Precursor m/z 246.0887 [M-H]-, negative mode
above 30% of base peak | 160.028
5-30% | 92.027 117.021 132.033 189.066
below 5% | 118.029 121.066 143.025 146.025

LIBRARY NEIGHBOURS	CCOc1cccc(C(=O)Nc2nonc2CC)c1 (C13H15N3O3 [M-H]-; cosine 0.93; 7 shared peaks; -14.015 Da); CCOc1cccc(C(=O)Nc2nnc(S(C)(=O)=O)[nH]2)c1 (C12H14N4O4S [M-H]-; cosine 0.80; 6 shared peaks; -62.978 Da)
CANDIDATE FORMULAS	C12H13N3O3 (+1.2 ppm), C8H17F3NO2P (+4.4 ppm), C11H18ClNO3 (-6.3 ppm); 14 CHNOPSFCl formulas within 10 ppm
FORMULA	C12H13N3O3
GROUPS	amide, benzene ring
SMILES	CCOc1cccc(C(=O)Nc2nonc2C)c1
INSTRUMENT	Bruker timsTOF Pro 2
COLLISION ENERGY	40 eV
CCS	159.4
